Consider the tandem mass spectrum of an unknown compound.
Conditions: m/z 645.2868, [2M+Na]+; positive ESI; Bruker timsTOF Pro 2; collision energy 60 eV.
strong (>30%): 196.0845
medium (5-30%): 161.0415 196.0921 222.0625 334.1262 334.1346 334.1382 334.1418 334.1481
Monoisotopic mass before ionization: 311.1495
Write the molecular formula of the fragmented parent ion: C30H34N14NaO2+
Deduce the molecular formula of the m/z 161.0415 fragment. C5H6N4NaO+
Formula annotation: C15H17N7O
Which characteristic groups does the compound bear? urea, benzene ring, pyrazole
Best-matching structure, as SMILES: Cn1ncnc1CNC(=O)NCc1ccccc1-n1cccn1
